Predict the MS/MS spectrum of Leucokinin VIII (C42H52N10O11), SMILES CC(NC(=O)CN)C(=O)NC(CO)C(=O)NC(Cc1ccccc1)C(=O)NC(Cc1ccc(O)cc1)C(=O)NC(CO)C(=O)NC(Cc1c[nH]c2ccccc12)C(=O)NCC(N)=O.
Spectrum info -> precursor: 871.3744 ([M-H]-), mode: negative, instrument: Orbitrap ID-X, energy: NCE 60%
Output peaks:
strong: 73.0406, 95.0250, 99.0200, 113.0357, 119.0501, 126.0674, 130.0623, 144.0779, 156.0420, 169.0730, 183.0887, 187.0840, 201.0996, 203.0835, 242.0932, 260.1041
